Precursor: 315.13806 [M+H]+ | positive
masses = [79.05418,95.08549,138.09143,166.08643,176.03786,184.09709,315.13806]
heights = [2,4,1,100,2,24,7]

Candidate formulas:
C11H23FN2O5S (-1.2 ppm), C14H22N2O4S (+2.4 ppm), C12H24F2N2OS2 (+3.1 ppm); 23 CHNOPSFCl formulas within 5 ppm
MolecularFormula:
C14H22N2O4S
Peak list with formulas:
166.08643 C9H12NO2+, 95.08549 C7H11+
What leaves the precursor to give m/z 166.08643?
C5H11NO2S
SMILES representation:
CN(C(=O)N1CC2C3CCC(O3)C2C1)C1CCS(=O)(=O)C1
MS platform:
Orbitrap ID-X
Collision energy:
NCE 20
